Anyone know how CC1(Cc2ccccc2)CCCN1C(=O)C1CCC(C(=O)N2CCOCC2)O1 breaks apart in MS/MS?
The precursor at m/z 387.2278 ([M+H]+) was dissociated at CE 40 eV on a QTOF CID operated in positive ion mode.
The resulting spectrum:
81.070(45) = C6H9+
86.061(77) = C4H8NO+
88.076(92) = C4H10NO+
91.055(153) = C7H7+
98.060(47) = C5H8NO+
100.076(45) = C5H10NO+
105.070(49) = C8H9+
114.055(75) = C5H8NO2+
117.070(119) = C9H9+
156.102(887) = C8H14NO2+
159.117(149) = C12H15+
174.128(37) = C12H16N+
176.144(95) = C12H18N+
184.097(1000) = C9H14NO3+
244.170(307) = C16H22NO+
272.165(341) = C17H22NO2+
CCS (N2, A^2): 193.1
